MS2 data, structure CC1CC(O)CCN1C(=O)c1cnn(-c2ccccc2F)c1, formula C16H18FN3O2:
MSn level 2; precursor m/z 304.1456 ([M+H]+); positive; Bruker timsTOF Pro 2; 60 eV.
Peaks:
95.030 23
107.030 28
114.035 21
122.041 51
133.045 13
134.041 69
141.046 20
147.036 11
160.044 17
161.051 21
162.035 19
189.047 100
CCS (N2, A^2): 172.2
